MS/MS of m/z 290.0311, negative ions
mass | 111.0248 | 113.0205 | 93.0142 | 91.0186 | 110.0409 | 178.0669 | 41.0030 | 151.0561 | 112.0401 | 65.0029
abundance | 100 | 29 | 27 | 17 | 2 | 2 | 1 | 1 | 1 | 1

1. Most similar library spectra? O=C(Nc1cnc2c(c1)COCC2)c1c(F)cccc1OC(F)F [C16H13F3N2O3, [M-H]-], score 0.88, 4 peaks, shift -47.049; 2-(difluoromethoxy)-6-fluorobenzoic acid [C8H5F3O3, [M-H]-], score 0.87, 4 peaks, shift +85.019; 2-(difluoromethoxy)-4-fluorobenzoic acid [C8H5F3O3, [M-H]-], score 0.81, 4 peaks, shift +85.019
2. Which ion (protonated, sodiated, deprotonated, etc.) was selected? [M-H]-
3. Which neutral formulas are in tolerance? C10H9F3N3O2P (-0.2 ppm), C11H9ClF3N3O (-0.9 ppm), C11H11F2NO4S (+2.4 ppm), C7H16ClFN3O2PS (+3.6 ppm), C8H19Cl2N3S2 (-4.7 ppm); 24 CHNOPSFCl formulas within 5 ppm
4. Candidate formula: C11H11F2NO4S
5. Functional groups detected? carboxylic acid; sulfonamide; benzene ring; pyrrolidine; aryl fluoride
6. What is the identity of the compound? (2R)-1-(2,6-difluorobenzenesulfonyl)pyrrolidine-2-carboxylic acid
7. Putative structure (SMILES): O=C(O)C1CCCN1S(=O)(=O)c1c(F)cccc1F
8. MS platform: Orbitrap ID-X
9. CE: 60% (normalized)
